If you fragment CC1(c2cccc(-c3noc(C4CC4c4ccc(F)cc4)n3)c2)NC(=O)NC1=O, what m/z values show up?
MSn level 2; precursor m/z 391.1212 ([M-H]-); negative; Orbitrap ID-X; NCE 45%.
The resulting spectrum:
{"ions": [[41.998,276,"CNO-"],[142.041,357],[143.061,102,"C9H7N2-"],[158.072,234,"C9H8N3-"],[171.043,125],[186.067,999,"C10H8N3O-"],[203.062,842],[229.072,372,"C11H9N4O2-"]]}
